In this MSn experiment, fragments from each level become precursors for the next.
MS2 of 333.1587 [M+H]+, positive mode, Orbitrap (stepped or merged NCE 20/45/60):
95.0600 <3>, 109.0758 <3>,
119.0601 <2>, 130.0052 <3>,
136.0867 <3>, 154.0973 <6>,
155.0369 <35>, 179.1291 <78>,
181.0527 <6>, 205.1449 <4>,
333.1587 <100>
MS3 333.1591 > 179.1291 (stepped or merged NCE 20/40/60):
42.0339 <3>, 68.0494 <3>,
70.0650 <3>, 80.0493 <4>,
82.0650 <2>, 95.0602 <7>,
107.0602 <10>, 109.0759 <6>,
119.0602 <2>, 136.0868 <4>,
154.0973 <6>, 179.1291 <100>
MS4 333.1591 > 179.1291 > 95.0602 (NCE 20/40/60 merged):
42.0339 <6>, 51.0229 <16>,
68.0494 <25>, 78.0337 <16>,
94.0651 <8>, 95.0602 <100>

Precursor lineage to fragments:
C16H22ClN6+ -(C7H7ClN2)-> C9H15N4+ -(C4H8N2)-> C5H7N2+
formula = C16H21ClN6
smiles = Cc1cc(N(C)C)nc(N2CCN(c3ccc(Cl)cn3)CC2)n1
